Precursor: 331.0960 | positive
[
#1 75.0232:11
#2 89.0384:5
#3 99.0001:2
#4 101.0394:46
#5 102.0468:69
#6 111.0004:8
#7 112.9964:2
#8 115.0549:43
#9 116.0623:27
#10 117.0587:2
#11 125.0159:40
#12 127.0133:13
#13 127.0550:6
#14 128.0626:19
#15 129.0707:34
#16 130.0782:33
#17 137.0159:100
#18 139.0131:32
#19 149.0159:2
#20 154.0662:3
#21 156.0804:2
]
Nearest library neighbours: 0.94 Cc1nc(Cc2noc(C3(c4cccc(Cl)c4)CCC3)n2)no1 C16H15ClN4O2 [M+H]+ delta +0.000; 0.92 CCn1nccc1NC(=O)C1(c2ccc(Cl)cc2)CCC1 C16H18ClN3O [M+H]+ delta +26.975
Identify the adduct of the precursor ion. [M+H]+
Candidate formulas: C9H15ClN10S (-1.0 ppm), C16H15ClN4O2 (+1.1 ppm), C12H16FN4O4P (-1.8 ppm), C9H20ClFN6S2 (+7.2 ppm); 84 CHNOPSFCl formulas within 10 ppm
Formula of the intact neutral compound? C16H15ClN4O2
Assign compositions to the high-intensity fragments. 137.0159 C8H6Cl+, 130.0782 C10H10+, 129.0707 C10H9+, 125.0159 C7H6Cl+, 116.0623 C9H8+, 115.0549 C9H7+, 102.0468 C8H6+, 101.0394 C8H5+
Please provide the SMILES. Cc1nc(Cc2noc(C3(c4ccc(Cl)cc4)CCC3)n2)no1
Instrument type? Bruker timsTOF Pro 2
CE: 60 eV
Collision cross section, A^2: 172.3
